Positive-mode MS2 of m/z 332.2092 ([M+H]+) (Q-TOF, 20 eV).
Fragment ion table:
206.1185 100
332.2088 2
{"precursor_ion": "C17H26N5O2+", "formula": "C17H25N5O2", "rdbe": "8", "groups": "amide", "smiles": "Cc1nnc(C(C)NC(=O)c2cc(C)n(C3CCCOC3)c2C)[nH]1"}
